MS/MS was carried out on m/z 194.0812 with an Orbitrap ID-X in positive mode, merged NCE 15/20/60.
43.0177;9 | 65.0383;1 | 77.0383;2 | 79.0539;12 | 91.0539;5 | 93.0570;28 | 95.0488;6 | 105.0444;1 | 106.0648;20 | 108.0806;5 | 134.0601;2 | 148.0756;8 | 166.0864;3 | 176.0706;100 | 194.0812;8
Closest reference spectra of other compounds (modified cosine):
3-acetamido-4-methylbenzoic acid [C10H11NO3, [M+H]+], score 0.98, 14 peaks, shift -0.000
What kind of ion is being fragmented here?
[M+H]+
Computed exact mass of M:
193.0739
Molecular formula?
C10H11NO3
Annotated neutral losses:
H2O (water) to 176.0706, CH2O2 (formic acid (or H2O + CO)) to 148.0756
Annotated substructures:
carboxylic acid; amide; benzene ring
So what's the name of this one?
5-acetamido-2-methylbenzoic acid
In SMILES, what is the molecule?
CC(=O)Nc1ccc(C)c(C(=O)O)c1
